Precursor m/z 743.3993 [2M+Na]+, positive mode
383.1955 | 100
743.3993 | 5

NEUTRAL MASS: 360.2049
FORMULA: C20H28N2O4
INSTRUMENT: Bruker timsTOF Pro 2
COLLISION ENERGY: stepped 20/40/60 eV
CCS: 282.1
